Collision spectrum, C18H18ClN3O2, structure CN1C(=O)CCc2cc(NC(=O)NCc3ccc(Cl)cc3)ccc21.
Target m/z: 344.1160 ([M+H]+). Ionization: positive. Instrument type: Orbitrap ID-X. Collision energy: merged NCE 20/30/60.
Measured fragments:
"Ion m/z","Abundance"
"125.015","100"
"133.076","3"
"161.071","9"
"176.095","5"
"177.102","12"
"203.081","27"
"219.100","5"
"344.116","70"
